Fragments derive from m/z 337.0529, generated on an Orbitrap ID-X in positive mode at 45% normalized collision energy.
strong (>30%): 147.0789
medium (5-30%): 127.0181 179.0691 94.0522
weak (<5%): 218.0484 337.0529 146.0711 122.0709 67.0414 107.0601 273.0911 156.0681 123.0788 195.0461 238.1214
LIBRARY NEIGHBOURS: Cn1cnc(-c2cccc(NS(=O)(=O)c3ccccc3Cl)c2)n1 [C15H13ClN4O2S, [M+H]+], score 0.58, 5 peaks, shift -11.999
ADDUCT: [M+H]+
CANDIDATE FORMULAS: C14H10ClF5N2 (+1.1 ppm), C14H13ClN4O2S (+2.5 ppm), C12H14F6S2 (+4.5 ppm); 62 CHNOPSFCl formulas within 5 ppm
FORMULA: C14H13ClN4O2S
GROUPS: aniline nitrogen; sulfonamide; benzene ring; pyridine; aryl chloride
SMILES: CCc1nnc2ccc(S(=O)(=O)Nc3ccc(Cl)cc3)cn12
